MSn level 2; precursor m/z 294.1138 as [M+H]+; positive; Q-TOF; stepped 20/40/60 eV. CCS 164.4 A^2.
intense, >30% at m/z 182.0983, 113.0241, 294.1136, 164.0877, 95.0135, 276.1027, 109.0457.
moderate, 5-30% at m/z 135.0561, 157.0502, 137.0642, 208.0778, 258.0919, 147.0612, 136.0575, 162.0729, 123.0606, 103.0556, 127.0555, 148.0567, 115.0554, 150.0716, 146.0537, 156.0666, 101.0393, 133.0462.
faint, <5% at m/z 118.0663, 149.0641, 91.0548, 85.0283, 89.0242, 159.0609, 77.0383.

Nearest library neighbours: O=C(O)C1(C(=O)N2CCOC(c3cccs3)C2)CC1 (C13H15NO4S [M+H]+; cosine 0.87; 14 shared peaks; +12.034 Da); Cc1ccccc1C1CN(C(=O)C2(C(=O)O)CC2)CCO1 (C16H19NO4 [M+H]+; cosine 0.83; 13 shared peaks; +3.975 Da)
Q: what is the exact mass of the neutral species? 293.1063
Molecular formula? C15H16FNO4
Fragmentation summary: 276.1027 C15H15FNO3+, 258.0919 C15H13FNO2+, 208.0778 C11H11FNO2+, 182.0983 C10H13FNO+, 164.0877 C10H11FN+, 157.0502 C7H9O4+, 137.0642 C8H8FN+, 109.0457 C7H6F+
Propose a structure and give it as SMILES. O=C(O)C1(C(=O)N2CCOC(c3ccc(F)cc3)C2)CC1
